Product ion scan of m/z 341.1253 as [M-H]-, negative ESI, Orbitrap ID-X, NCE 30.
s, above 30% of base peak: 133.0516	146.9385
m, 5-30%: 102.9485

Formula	C17H18N4O4
